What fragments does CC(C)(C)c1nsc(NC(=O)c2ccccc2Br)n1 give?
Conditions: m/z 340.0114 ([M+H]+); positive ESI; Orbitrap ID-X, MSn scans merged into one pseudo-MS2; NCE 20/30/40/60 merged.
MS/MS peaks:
+++ (> 30 %)	182.9551, 182.9440 [C7H4BrO+], 76.0307 [C6H4+]
++ (5–30 %)	340.0112 [C13H15BrN3OS+], 256.9379, 186.9210, 172.9596, 108.0027, 94.0412, 75.0228 [C6H3+], 50.0151
+ (≤ 5 %)	213.9322, 181.9600 [C7H5BrN+], 154.9489 [C6H4Br+], 66.0463, 65.0385
